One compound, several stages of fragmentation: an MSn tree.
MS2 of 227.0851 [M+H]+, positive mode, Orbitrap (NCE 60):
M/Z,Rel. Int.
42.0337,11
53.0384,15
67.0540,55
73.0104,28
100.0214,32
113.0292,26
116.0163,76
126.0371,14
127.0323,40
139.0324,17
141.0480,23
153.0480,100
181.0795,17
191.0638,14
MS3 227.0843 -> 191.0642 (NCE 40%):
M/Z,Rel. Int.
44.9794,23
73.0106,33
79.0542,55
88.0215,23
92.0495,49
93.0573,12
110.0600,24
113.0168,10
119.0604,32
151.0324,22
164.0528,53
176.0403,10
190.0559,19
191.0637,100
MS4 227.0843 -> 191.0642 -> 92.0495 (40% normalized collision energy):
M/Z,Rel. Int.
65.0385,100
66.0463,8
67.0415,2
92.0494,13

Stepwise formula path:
C10H15N2O2S+ -(H4O2)-> C10H11N2S+ -(C4H5NS)-> C6H6N+
- What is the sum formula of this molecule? C10H14N2O2S
- 2D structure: Cc1csc(N2CCCC(C(=O)O)C2)n1
